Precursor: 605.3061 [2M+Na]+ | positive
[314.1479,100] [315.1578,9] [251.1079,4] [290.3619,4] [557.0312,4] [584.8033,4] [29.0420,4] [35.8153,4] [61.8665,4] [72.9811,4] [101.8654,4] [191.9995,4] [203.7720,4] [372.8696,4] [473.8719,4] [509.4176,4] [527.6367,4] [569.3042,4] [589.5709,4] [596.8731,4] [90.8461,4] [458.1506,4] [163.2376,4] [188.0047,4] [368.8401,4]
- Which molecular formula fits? C15H21N3O3
- MS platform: Bruker timsTOF Pro 2
- Which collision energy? stepped 20/40/60 eV
- Collision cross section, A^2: 288.7
